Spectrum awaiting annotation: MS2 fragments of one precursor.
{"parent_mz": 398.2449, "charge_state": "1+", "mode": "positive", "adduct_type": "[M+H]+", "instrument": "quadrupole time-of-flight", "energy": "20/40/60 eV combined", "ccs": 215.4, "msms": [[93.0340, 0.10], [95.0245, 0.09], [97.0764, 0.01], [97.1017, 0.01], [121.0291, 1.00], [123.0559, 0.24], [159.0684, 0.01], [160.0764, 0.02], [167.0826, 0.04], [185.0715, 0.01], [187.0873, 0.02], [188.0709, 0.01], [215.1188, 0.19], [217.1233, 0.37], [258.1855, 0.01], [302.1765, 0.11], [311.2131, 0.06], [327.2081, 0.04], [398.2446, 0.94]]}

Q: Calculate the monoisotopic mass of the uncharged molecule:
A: 397.2365
Q: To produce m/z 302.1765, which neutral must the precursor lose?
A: C5H8N2
Q: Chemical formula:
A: C23H31N3O3
Q: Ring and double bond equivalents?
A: 10
Q: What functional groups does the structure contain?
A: amide, benzene ring, morpholine, pyrazole
Q: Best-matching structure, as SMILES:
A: CCn1cc(C2CN(C(=O)c3ccc(OCC4CCCCC4)cc3)CCO2)cn1
